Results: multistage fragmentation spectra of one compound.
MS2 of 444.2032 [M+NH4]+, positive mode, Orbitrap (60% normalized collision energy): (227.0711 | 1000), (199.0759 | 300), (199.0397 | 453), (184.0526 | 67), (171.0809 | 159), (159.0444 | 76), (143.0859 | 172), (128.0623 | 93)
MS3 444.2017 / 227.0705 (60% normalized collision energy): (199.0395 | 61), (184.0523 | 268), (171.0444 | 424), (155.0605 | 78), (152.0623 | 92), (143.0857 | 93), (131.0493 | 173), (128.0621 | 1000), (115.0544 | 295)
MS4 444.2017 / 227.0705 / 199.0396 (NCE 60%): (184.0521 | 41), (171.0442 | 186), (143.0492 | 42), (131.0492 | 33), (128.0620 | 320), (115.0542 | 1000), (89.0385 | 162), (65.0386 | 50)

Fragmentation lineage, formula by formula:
C24H30NO7+, minus C10H19NO4 gives C14H11O3+, minus C2H4 gives C12H7O3+
Question: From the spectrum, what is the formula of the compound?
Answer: C24H26O7
Question: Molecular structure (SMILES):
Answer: CC=C(C)C(=O)OC1c2c(ccc3ccc(=O)oc23)OC1C(C)(C)OC(=O)C=C(C)C
Question: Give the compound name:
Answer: 3'-Angeloyloxy-4'-senecioyloxy-2',3'-dihydrooroselol
